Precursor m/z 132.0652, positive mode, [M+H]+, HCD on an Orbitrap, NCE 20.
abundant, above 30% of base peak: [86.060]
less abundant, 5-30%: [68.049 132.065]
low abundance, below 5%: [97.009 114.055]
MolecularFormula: C5H9NO3. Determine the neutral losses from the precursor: CH2O2 (formic acid (or H2O + CO)) to 86.060. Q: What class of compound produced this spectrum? Carboxylic acids and derivatives / Amino acids, peptides, and analogues. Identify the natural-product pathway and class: Amino acids and Peptides > Small peptides > Aminoacids. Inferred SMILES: O=C(O)C1CC(O)CN1. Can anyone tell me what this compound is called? L-Hydroxyproline. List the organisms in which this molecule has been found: Vicia faba, Caenorhabditis elegans, Homo sapiens.
